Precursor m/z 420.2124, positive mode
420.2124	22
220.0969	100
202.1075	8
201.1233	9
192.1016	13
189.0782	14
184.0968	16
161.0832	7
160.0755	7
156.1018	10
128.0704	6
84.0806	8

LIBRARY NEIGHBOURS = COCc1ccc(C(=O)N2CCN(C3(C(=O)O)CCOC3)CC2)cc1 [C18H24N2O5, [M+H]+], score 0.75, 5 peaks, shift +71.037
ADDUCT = [M+H]+
CANDIDATE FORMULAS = C21H29N3O6 (-1.2 ppm), C14H26FN9O5 (+2.5 ppm), C16H32F3N3O4S (-3.4 ppm), C25H29N3OS (+4.7 ppm); 50 CHNOPSFCl formulas within 5 ppm
FORMULA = C21H29N3O6
RDBE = 9
SMILES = CCOC(=O)C1CCN(C(=O)NC2CC(=O)N(c3ccc(OC)c(OC)c3)C2)CC1
INSTRUMENT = Orbitrap ID-X
COLLISION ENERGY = stepped or merged NCE 20/30/60
